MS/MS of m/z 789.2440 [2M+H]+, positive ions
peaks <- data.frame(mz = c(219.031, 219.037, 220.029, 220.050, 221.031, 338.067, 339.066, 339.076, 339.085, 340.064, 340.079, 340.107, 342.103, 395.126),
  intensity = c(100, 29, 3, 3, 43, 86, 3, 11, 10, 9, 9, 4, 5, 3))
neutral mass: 394.1197
formula: C21H19ClN4O2
name: 1-(2-chlorophenyl)-N-[4-(cyclopropylcarbamoyl)phenyl]-5-methyl-1H-pyrazole-4-carboxamide
smiles: Cc1c(C(=O)Nc2ccc(C(=O)NC3CC3)cc2)cnn1-c1ccccc1Cl
instrument: Bruker timsTOF Pro 2
collision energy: 60 eV
ccs: 288.0
